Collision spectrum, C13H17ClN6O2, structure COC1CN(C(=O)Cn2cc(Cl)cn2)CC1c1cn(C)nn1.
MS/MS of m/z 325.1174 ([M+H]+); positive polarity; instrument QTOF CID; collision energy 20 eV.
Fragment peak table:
big peaks (over 30%): 325.1179 [C13H18ClN6O2+]
mid-size peaks (5 to 30%): 183.1250 [C8H15N4O+]	121.0771	223.1197 [C10H15N4O2+]	122.0846 [C7H10N2+]	163.0885	115.0065 [C4H4ClN2+]	126.0923 [C7H12NO+]	135.0923	145.0765	124.0766 [C7H10NO+]	265.0846
small peaks (up to 5%): 94.0652 [C6H8N+]	247.0735
CCS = 170.4
